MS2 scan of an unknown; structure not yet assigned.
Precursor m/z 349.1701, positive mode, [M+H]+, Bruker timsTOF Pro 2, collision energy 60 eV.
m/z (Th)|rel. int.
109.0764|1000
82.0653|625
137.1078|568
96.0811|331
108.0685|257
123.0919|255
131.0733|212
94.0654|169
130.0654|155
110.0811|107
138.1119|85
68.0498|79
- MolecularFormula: C17H24N4O2S
- Write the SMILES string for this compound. CCn1nc(C)c(CN2CCc3cc(S(=O)(=O)NC)ccc32)c1C
